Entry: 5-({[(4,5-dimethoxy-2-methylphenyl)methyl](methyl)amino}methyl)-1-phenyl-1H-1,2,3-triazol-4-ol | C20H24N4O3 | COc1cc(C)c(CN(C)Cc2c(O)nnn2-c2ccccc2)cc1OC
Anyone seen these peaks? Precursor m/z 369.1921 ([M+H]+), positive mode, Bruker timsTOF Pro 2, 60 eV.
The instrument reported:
strong (>30%): 165.0919 121.0655
medium (5-30%): 107.0499 117.0585 150.0686 105.0707 149.0613 77.0393
Collision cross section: 185.7
